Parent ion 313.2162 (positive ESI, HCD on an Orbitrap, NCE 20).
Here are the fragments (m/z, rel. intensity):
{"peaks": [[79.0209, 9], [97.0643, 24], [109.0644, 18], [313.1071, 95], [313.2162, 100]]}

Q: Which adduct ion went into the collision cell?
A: [M+H]+
Q: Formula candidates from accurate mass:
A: C21H28O2 (0.0 ppm), C12H30FN4O2P (-0.4 ppm), C16H31F3S (-3.0 ppm); 10 CHNOPSFCl formulas within 5 ppm
Q: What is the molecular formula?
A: C21H28O2
Q: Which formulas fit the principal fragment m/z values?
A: 109.0644 C7H9O+, 97.0643 C6H9O+
